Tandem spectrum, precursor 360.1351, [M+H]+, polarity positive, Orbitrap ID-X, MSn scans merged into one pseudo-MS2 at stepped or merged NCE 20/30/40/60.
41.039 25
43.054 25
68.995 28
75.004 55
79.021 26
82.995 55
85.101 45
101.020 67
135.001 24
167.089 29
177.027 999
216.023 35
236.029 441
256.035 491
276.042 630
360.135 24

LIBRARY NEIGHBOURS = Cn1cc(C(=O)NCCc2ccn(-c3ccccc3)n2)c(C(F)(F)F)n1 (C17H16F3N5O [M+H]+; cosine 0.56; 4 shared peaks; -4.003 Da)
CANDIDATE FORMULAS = C16H20F3N3OS (-0.3 ppm), C14H17N9OS (+0.4 ppm), C13H19ClFN7O2 (+1.5 ppm), C20H22ClNO3 (-2.8 ppm), C13H21N5O5S (+4.1 ppm); 44 CHNOPSFCl formulas within 5 ppm
FORMULA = C16H20F3N3OS
PRECURSOR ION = C16H21F3N3OS+
FRAGMENTS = 276.042 C10H9F3N3OS+, 256.035 C10H8F2N3OS+, 177.027 C6H4F3N2O+
CLASS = Azoles / Pyrazoles
NAME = Penthiopyrad
SMILES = CC(C)CC(C)c1sccc1NC(=O)c1cn(C)nc1C(F)(F)F
